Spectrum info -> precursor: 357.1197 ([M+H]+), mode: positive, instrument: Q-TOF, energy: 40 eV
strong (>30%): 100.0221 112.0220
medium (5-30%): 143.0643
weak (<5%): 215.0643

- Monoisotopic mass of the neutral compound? 356.1119
- Report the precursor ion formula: C15H19F2N4O2S+
- Note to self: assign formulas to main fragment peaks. 143.0643 C6H11N2S+, 112.0220 C5H6NS+
- m/z 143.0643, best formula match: C6H11N2S+
- Determine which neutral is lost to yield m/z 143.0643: C9H8F2N2O2
- What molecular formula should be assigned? C15H18F2N4O2S
- Rings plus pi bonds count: 8
- Contained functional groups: urea; pyridine; thiazole
- Elucidated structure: Cc1csc(CN(C)C(=O)NCc2ccnc(OCC(F)F)c2)n1
- Exam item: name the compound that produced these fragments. 1-{[2-(2,2-difluoroethoxy)pyridin-4-yl]methyl}-3-methyl-3-[(4-methyl-1,3-thiazol-2-yl)methyl]urea
